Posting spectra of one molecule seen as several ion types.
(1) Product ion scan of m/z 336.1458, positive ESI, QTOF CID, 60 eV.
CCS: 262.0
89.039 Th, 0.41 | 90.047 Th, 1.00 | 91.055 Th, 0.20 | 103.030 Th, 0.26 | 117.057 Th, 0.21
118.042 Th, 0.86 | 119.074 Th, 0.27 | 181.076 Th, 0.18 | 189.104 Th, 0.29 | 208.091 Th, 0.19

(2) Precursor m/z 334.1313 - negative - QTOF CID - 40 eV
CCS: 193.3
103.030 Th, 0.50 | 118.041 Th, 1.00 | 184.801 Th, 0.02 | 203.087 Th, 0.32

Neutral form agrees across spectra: 335.1385 from 336.1458 as [M+H]+, 335.1386 from 334.1313 as [M-H]-.
1. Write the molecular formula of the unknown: C18H17N5O2
2. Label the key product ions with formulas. from the [M+H]+ precursor, 189.104 C11H13N2O+; 119.074 C8H9N+; 103.030 C6H3N2+; 90.047 C7H6+; 89.039 C7H5+
3. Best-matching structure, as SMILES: c1cc(CNc2cc(C#N)ccn2)ccc1C(=O)N1CCNC(=O)C1
